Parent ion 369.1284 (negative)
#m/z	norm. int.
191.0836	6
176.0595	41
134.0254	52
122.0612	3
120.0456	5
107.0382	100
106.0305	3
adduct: [M-H]-
formula: C20H22N2O3S
precursor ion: C20H21N2O3S-
smiles: COc1ccc(NC(=O)C2CSCN2C(=O)Cc2cccc(C)c2)cc1
instrument: Bruker timsTOF Pro 2
collision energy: 60 eV
ccs: 193.1
